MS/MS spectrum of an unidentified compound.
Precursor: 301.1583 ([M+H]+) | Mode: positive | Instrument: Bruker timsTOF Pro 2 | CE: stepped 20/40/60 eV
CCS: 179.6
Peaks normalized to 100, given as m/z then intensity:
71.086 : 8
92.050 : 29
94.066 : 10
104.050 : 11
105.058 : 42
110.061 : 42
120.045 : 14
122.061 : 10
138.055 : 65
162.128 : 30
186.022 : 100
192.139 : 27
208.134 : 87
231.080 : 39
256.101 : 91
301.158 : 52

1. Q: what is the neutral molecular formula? C14H24N2O3S
2. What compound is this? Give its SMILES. COc1cc(NCC(C)(C)C)ccc1S(=O)(=O)N(C)C
